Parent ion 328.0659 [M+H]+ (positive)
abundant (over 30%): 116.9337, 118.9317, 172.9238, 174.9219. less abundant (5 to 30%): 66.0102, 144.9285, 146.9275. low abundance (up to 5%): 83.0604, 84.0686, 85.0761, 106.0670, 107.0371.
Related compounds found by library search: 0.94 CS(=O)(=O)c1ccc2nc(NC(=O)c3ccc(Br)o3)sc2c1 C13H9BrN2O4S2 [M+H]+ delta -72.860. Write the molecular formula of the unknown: C13H18BrN3O2. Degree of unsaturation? 6. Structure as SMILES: O=C(c1ccc(Br)o1)N1CCC(N2CCNCC2)C1. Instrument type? Bruker timsTOF Pro 2. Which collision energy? 60 eV. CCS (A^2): 164.2.
